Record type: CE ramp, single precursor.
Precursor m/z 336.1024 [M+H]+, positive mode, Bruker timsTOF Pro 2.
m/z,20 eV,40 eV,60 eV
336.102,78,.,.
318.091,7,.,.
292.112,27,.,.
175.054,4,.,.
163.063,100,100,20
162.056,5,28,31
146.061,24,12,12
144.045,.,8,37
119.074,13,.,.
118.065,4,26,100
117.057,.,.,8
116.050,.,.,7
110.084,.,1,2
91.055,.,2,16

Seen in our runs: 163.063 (C9H9NO2+) tops the low-energy scan, 118.065 (C8H8N+) tops the high-energy scan.
- What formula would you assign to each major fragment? 292.112 C14H18N3O2S+, 163.063 C9H9NO2+, 162.056 C9H8NO2+, 146.061 C9H8NO+, 144.045 C9H6NO+, 119.074 C8H9N+, 118.065 C8H8N+, 91.055 C7H7+
- Chemical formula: C15H17N3O4S
- Report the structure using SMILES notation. CC(C)c1nc(S(=O)(=O)N2CCc3cc(C(=O)O)ccc32)c[nH]1
- Library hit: 1-{[2-(propan-2-yl)-1H-imidazol-4-yl]sulfonyl}-2,3-dihydro-1H-indole-5-carboxylic acid
